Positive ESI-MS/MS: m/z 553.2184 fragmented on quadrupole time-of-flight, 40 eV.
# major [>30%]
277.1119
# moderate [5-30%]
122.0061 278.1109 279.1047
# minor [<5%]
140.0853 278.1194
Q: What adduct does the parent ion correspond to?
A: [2M+H]+
Q: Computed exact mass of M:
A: 276.1045
Q: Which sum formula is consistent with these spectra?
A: C13H16N4OS
Q: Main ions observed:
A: 277.1119 C13H17N4OS+; 122.0061 C6H4NS+
Q: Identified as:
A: 5-({[5-(2,2-dimethylpropyl)-1,3,4-oxadiazol-2-yl]amino}methyl)thiophene-3-carbonitrile
Q: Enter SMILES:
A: CC(C)(C)Cc1nnc(NCc2cc(C#N)cs2)o1
